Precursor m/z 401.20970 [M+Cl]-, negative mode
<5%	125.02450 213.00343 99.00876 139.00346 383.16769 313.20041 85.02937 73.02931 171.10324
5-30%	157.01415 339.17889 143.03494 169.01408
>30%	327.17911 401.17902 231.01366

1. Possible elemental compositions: C21H34O5 (-0.9 ppm), C15H35N4O4P (+1.9 ppm), C18H35FO6 (-4.0 ppm); 13 CHNOPSFCl formulas within 5 ppm
2. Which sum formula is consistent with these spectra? C21H34O5
3. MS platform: Orbitrap ID-X
4. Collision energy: NCE 20
